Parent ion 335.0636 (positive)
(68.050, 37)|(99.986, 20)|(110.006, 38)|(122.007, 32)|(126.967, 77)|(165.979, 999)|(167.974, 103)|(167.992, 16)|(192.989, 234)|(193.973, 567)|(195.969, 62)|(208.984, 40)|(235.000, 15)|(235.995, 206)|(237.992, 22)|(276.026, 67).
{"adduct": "[M+H]+", "candidate_formulas": "C14H14N4O2S2 (+1.5 ppm), C10H19FO7S2 (+2.1 ppm), C8H16F2N4O4S2 (-5.3 ppm), C13H13ClF2N2O4 (+9.4 ppm); 110 CHNOPSFCl formulas within 10 ppm", "formula": "C14H14N4O2S2", "rdbe": "10", "smiles": "CC(=O)NC(C)(C)c1noc(-c2cnc(-c3ccsc3)s2)n1", "instrument": "Bruker timsTOF Pro 2", "collision_energy": "40 eV", "ccs": "178.0"}
